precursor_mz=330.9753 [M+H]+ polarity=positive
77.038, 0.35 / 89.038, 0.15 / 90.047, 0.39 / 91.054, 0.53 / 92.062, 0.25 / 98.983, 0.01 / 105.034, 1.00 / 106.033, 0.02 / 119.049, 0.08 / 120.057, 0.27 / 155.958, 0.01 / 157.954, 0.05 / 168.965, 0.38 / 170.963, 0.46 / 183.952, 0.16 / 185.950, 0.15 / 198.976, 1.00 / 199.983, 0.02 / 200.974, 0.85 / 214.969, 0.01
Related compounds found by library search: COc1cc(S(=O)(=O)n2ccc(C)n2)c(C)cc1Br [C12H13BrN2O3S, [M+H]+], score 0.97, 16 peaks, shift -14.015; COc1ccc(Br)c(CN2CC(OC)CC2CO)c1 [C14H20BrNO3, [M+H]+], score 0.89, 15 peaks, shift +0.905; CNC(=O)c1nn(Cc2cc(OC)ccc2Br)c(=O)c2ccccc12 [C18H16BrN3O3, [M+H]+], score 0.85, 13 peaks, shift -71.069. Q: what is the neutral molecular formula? C11H11BrN2O3S. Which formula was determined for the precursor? C11H12BrN2O3S+. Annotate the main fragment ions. 198.976 C8H8BrO+, 91.054 C7H7+, 90.047 C7H6+. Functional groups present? methoxy, benzene ring, pyrazole, aryl bromide. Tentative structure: COc1cc(S(=O)(=O)n2cccn2)c(C)cc1Br. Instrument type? Bruker timsTOF Pro 2. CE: 40 eV. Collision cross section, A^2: 161.3.
